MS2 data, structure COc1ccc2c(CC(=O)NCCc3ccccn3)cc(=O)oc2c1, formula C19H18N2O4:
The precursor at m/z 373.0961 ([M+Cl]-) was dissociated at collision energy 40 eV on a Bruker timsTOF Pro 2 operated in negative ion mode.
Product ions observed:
strong (>30%): 189.055 [C11H9O3-]
medium (5-30%): 175.041 [C10H7O3-] 174.035 161.059 [C10H9O2-]
weak (<5%): 107.046
CCS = 185.5
